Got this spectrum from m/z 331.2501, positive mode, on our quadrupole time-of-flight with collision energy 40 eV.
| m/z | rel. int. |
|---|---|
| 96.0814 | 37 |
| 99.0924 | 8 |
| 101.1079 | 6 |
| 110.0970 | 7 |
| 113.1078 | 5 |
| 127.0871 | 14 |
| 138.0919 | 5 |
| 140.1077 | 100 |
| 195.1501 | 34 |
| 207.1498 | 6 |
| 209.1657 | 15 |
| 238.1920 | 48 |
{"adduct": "[M+H]+", "formula": "C19H30N4O", "groups": "amide, tertiary amine, pyridine, piperidine, piperazine", "smiles": "CN1CCN(C(=O)CC2CCN(CCc3ccccn3)CC2)CC1"}
